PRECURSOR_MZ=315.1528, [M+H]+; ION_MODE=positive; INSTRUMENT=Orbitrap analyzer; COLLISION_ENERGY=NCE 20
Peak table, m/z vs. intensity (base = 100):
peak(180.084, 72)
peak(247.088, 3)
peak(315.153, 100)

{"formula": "C18H22N2OS", "precursor_ion": "C18H23N2OS+", "fragments": "180.084 C10H14NS+", "smiles": "O=C(CN1CCC(c2cccs2)CC1)NCc1ccccc1"}
